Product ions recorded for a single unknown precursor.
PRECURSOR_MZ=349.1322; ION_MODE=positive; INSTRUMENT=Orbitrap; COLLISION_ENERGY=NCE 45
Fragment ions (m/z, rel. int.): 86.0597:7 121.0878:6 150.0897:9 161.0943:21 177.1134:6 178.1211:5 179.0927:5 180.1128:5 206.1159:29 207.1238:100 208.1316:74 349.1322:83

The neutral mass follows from [M+H]+ as 349.1322 - 1.0073 = 348.1249 Da.
Filtering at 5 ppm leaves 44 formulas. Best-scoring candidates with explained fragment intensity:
C11H21ClN8OS +0.5 ppm, 98%
C13H18F2N4O5 +1.1 ppm, 100%
C16H20N4O3S -2.0 ppm, 98%
C14H14F2N8O -2.7 ppm, 100%
C16H17FN4O4 +4.4 ppm, 100%
Both C16H20N4O3S and C13H18F2N4O5 annotate the same product ions, yet the formula is C16H20N4O3S (-2.0 ppm, RDBE 9).
Peak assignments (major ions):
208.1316 C10H16N4O+, loss of C6H5O2S
207.1238 C10H15N4O+, loss of C6H6O2S
206.1159 C10H14N4O+, loss of C6H7O2S
177.1134 C9H13N4+, loss of C7H8O3S
161.0943 C9H11N3+, loss of C7H10NO3S
150.0897 C7H10N4+, loss of C9H11O3S
86.0597 C4H8NO+, loss of C12H13N3O2S
Here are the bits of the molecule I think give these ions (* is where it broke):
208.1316 *NCc1nc(C)cc(N2CCOCC2)n1
207.1238 *NCc1nc(C)cc(N2CCOCC2)n1
206.1159 *NCc1nc(C)cc(N2CCOCC2)n1
86.0597 *N1CCOCC1
The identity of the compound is Cc1cc(N2CCOCC2)nc(CNS(=O)(=O)c2ccccc2)n1, formula C16H20N4O3S.
